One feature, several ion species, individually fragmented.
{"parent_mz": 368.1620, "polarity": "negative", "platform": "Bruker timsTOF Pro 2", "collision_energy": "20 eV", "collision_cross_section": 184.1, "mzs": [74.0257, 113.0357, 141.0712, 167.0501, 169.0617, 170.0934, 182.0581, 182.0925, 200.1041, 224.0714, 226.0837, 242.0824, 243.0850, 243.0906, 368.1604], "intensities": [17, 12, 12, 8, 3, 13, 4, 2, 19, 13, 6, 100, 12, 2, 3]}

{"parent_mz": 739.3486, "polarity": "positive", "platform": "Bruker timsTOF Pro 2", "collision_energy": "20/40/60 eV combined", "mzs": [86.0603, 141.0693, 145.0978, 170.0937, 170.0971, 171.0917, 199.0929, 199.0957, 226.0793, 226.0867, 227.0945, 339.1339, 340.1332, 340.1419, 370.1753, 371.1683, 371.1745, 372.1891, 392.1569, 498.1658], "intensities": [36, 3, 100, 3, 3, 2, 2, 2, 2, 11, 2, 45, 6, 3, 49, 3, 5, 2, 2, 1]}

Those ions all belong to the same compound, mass 369.1693 from 368.1620 as [M-H]-, 369.1707 from 739.3486 as [2M+H]+.
formula	C20H23N3O4
fragments	from the [M-H]- precursor, 224.0714 C14H10NO2-, 200.1041 C8H14N3O3-, 170.0934 C7H12N3O2-, 141.0712 C11H9-, 113.0357 C4H5N2O2-
smiles	c12ccccc1cccc2CC(=O)NCC(=O)N1CCOCC1C(=O)NC
